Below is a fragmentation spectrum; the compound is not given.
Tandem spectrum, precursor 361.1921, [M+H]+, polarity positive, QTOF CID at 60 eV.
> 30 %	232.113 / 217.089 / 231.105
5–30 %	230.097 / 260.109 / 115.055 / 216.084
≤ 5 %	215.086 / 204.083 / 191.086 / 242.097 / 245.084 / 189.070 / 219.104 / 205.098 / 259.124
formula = C23H24N2O2
name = 2-(2-methyl-4-phenylquinolin-3-yl)-N-[(oxolan-2-yl)methyl]acetamide
smiles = Cc1nc2ccccc2c(-c2ccccc2)c1CC(=O)NCC1CCCO1
